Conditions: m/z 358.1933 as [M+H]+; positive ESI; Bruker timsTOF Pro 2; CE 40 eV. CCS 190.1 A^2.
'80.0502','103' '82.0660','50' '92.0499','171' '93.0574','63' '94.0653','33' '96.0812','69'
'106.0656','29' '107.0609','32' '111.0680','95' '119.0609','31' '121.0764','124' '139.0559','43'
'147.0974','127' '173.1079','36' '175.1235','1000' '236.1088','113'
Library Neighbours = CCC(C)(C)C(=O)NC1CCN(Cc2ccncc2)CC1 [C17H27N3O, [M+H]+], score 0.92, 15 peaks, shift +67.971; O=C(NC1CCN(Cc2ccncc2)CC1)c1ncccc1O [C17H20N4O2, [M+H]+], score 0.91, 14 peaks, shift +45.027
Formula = C20H24FN3O2
Smiles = Cc1ccc(F)c(OCC(=O)NC2CCN(Cc3ccncc3)CC2)c1
